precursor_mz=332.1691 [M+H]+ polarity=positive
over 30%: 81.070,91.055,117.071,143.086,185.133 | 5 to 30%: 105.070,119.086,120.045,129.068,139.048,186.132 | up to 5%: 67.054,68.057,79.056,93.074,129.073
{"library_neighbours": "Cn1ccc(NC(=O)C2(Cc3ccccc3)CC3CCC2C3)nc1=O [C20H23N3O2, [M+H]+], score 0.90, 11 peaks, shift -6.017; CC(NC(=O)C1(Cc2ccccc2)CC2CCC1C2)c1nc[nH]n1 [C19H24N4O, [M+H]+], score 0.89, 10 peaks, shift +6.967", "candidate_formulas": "C19H25NO2S (+3.7 ppm), C16H23F2NO4 (+7.0 ppm), C14H23F2N5S (-7.2 ppm), C12H26FNO8 (-7.3 ppm); 36 CHNOPSFCl formulas within 10 ppm", "formula": "C19H25NO2S", "fragments": "185.133 C14H17+; 117.071 C9H9+; 105.070 C8H9+; 91.055 C7H7+; 81.070 C6H9+", "diagnostic_ions": "91.055 = benzyl/tropylium", "smiles": "O=C(N1CCS(=O)CC1)C1(Cc2ccccc2)CC2CCC1C2", "instrument": "Bruker timsTOF Pro 2", "collision_energy": "40 eV", "ccs": "173.2"}
